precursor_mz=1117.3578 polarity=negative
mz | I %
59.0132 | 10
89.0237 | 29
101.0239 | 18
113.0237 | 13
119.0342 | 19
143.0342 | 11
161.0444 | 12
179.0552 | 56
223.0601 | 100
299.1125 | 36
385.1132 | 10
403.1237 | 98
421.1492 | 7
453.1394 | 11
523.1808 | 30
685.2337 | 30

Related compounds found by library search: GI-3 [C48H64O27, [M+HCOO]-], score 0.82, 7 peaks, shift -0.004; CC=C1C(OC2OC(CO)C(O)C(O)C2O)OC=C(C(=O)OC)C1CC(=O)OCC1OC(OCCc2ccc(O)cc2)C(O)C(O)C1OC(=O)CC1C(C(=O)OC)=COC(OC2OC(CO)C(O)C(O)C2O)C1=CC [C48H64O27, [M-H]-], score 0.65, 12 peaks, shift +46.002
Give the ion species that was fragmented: [M+HCOO]-
Monoisotopic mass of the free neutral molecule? 1072.3635
Elemental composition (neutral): C48H64O27
Q: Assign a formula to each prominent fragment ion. 685.2337 C31H41O17-, 403.1237 C17H23O11-, 299.1125 C14H19O7-, 179.0552 C6H11O6-, 89.0237 C3H5O3-
What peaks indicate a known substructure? 113.0237 = hexuronic-acid or hexose ring fragment
What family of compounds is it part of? Saccharolipids
Functional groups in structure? ester; phenol; alcohol; methoxy; glycoside; benzene ring
Record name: Oleonuezhenide
Identify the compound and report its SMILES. CC=C1C(OC2OC(CO)C(O)C(O)C2O)OC=C(C(=O)OC)C1CC(=O)OCC1OC(OCCc2ccc(O)cc2)C(OC(=O)CC2C(C(=O)OC)=COC(OC3OC(CO)C(O)C(O)C3O)C2=CC)C(O)C1O
Instrument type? Orbitrap ID-X
Collision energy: NCE 20
